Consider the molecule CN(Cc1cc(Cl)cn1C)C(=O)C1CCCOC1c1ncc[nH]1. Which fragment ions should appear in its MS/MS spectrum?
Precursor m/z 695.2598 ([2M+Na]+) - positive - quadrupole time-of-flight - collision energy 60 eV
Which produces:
{"mz": [128.027, 148.087, 232.106, 233.101, 359.125],
 "i": [4, 2, 25, 3, 100],
 "assignment": ["C6H7ClN+", "C8H10N3+", "C10H15N3NaO2+", "", "C16H21ClN4NaO2+"]}
